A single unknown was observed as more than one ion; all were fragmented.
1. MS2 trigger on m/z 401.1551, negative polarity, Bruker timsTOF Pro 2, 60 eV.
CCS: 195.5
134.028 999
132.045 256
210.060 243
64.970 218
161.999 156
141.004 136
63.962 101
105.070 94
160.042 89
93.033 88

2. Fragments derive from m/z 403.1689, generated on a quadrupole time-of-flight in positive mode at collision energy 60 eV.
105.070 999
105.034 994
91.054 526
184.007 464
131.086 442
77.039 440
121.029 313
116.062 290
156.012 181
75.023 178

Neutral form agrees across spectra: 402.1624 from 401.1551 as [M-H]-; 402.1616 from 403.1689 as [M+H]+.
{"formula": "C21H26N2O4S", "fragments": "from the [M+H]+ precursor, 184.007 C7H6NO3S+; 131.086 C10H11+; 105.070 C8H9+; 105.034 C7H5O+; 91.054 C7H7+", "smiles": "Cc1ccccc1CC(CO)NC(=O)c1cccc(S(=O)(=O)NCC2CC2)c1"}
